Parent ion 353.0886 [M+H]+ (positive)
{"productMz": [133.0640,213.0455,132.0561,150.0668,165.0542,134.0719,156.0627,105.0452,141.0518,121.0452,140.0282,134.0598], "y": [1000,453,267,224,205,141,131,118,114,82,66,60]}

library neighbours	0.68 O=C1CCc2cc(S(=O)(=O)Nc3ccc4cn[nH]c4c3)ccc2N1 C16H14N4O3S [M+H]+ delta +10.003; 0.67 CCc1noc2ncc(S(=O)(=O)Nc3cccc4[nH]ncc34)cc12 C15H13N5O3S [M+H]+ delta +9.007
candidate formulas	C13H21Cl2F3O3 (-1.9 ppm), C15H14F2N4O2S (+2.2 ppm), C11H22F2O6S2 (-3.6 ppm), C9H16F4N4O4S (-4.3 ppm); 59 CHNOPSFCl formulas within 5 ppm
formula	C15H14F2N4O2S
fragments	156.0627 C8H8F2N+; 140.0282 C5H6N3S+; 132.0561 C7H6N3+; 121.0452 C8H6F+
groups	sulfonamide, benzene ring, pyridine, pyrazole, aryl fluoride
smiles	c1nn(C)c2ncc(S(=O)(=O)NC(C)c3c(F)cccc3F)cc12
instrument	Orbitrap ID-X
collision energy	NCE 60
